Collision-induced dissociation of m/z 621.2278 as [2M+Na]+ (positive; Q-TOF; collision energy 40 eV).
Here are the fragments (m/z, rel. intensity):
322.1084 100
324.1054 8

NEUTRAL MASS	299.1191
FORMULA	C14H21NO4S
